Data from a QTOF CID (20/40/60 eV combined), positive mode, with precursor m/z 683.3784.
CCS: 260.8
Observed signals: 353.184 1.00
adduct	[2M+Na]+
neutral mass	330.1943
formula	C19H26N2O3
